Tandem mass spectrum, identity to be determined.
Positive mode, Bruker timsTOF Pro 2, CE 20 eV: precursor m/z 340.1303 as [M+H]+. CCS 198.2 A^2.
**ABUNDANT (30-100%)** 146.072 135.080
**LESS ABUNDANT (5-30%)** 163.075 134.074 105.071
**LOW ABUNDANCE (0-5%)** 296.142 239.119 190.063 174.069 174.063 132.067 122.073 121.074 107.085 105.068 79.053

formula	C18H17N3O4
smiles	Cc1ccc(C)c(OCC(=O)Nc2cccc(-c3noc(=O)[nH]3)c2)c1
